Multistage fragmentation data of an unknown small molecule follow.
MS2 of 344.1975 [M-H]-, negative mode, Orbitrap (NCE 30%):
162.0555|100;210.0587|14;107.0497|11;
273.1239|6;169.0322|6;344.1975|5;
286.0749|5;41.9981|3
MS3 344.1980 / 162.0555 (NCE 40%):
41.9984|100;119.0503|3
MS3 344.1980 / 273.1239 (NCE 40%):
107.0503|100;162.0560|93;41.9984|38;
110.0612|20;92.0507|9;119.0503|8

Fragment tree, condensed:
C19H26N3O3-, minus C10H18N2O gives C9H8NO2-
C19H26N3O3-, minus C4H9N gives C15H17N2O3-
1. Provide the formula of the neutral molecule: C19H27N3O3
2. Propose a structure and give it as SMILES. C1CN(C(=O)NCCc2cccc(O)c2)CCC1C(=O)N1CCCC1
